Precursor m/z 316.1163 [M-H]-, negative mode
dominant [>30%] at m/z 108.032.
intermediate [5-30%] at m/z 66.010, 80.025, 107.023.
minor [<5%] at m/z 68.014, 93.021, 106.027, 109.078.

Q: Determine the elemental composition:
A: C13H15N7O3
Q: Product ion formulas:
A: 108.032 C3H2N5-; 107.023 C5H3N2O-; 68.014 C3H2NO-; 66.010 C2N3-
Q: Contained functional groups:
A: amide
Q: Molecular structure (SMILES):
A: CC(C)CC(NC(=O)c1ccon1)c1nc(-c2nnc[nH]2)no1
Q: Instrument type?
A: Bruker timsTOF Pro 2
Q: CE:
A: 60 eV
Q: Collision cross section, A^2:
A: 240.6
